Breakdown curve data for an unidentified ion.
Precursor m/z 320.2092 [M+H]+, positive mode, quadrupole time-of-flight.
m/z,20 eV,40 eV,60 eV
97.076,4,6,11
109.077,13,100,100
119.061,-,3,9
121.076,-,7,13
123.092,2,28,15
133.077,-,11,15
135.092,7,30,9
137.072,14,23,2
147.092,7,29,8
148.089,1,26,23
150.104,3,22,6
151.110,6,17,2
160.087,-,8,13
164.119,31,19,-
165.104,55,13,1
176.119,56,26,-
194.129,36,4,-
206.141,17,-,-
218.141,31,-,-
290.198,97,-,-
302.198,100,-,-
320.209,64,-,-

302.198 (C16H24N5O+) is most intense at low collision energy but is overtaken by 109.077 (C6H9N2+) at high collision energy.
Q: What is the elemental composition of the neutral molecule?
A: C16H25N5O2
Q: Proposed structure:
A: CCCCc1nc(CNC2CCOC2c2cnn(C)c2C)no1
